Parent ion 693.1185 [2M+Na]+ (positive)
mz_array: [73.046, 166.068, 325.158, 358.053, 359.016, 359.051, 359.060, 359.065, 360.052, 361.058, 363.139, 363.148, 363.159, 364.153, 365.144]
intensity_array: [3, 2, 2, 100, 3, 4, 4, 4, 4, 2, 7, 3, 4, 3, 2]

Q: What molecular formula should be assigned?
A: C16H17NO3S2
Q: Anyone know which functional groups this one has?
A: amide; sulfone; benzene ring; thiophene
Q: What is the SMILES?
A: Cc1ccc2c(c1)N(C(=O)c1csc(S(C)(=O)=O)c1)CCC2
Q: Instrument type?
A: Bruker timsTOF Pro 2
Q: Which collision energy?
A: 40 eV
Q: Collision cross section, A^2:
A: 249.4
